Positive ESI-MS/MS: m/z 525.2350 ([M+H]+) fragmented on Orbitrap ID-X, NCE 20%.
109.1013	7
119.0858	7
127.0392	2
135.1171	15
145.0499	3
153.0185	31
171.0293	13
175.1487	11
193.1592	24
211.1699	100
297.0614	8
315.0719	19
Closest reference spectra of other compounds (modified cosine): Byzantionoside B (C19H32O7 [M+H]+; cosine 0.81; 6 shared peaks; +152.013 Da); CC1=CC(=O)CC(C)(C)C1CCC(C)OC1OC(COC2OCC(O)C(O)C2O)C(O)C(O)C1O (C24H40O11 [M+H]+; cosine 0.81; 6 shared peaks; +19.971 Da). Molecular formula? C26H36O11. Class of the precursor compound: Fatty acyl glycosides. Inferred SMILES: c1c(C(=O)OCC2OC(OC(C)CCC3C(C)=CC(=O)CC3(C)C)C(O)C(O)C2O)cc(O)c(O)c1O.
